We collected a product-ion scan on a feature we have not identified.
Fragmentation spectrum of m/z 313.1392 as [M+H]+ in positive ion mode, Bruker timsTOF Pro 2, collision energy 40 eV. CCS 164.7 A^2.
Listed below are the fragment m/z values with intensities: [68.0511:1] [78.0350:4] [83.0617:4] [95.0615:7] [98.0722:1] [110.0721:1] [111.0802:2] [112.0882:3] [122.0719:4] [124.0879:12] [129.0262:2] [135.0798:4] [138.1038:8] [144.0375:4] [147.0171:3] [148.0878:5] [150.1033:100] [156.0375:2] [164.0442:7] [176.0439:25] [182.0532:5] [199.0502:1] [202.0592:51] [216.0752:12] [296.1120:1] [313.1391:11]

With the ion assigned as [M+H]+, the free molecule has mass 313.1392 - 1.0073 = 312.1319.
We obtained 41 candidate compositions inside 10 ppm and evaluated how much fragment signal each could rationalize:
C10H16F4N6O -0.8 ppm, 70%
C13H15F3N6 +2.9 ppm, 98%
C15H16N6O2 -5.0 ppm, 92%
C10H16N8O4 +7.9 ppm, 88%
C8H18F2N8OS +8.6 ppm, 77%
We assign C13H15F3N6, which fits the MS/MS peaks best (+2.9 ppm; RDBE = 8).
The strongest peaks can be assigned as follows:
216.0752 C9H9F3N3+, loss of C4H7N3
202.0592 C8H7F3N3+, loss of C5H9N3
176.0439 C6H5F3N3+, loss of C7H11N3
150.1033 C8H12N3+, loss of C5H4F3N3
124.0879 C6H10N3+, loss of C7H6F3N3
Substructure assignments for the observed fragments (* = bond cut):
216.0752 *CCC(C*)Nc1nccc(C(F)(F)F)n1
176.0439 *C(*)Nc1nccc(C(F)(F)F)n1
150.1033 *C1CCc2nnc(CC)n2C1
What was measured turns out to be CCc1nnc2n1CC(Nc1nccc(C(F)(F)F)n1)CC2, i.e. C13H15F3N6.
